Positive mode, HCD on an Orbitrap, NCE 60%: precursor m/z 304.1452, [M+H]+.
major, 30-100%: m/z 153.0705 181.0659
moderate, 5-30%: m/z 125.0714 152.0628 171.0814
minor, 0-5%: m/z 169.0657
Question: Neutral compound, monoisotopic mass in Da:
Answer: 303.1372
Question: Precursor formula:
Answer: C19H18N3O+
Question: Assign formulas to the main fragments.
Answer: 181.0659 C13H9O+; 153.0705 C12H9+; 152.0628 C12H8+
Question: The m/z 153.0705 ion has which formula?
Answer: C12H9+
Question: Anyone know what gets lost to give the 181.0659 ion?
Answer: C6H9N3
Question: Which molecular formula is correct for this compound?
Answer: C19H17N3O
Question: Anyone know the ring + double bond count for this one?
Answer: 13
Question: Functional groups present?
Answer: amide, benzene ring, pyrimidine
Question: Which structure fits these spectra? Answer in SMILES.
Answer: Cc1cc(C)nc(NC(=O)c2ccc(-c3ccccc3)cc2)n1
Question: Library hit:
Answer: N-(4,6-dimethyl-2-pyrimidinyl)[1,1'-biphenyl]-4-carboxamide
